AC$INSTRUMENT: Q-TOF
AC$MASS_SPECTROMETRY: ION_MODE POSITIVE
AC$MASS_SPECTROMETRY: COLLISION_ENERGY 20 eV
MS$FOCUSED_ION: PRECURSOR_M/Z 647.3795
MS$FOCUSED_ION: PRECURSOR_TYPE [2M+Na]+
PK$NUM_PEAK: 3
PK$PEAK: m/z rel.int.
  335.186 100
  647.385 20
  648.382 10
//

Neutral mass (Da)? 312.1950
Which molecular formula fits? C18H24N4O
